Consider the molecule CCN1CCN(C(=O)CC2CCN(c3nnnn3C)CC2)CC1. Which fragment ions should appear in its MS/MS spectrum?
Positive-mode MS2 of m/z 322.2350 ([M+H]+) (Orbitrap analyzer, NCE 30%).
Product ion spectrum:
{"mz": 82.0650, "int": 61}; {"mz": 86.0963, "int": 27}; {"mz": 113.1072, "int": 41}; {"mz": 115.1228, "int": 47}; {"mz": 122.0599, "int": 26}; {"mz": 126.0912, "int": 40}; {"mz": 138.1025, "int": 66}; {"mz": 141.1021, "int": 30}; {"mz": 157.1335, "int": 20}; {"mz": 180.1132, "int": 41}; {"mz": 182.1289, "int": 16}; {"mz": 223.1807, "int": 15}; {"mz": 236.1759, "int": 100}; {"mz": 238.1916, "int": 22}; {"mz": 294.2292, "int": 21}; {"mz": 322.2354, "int": 18}
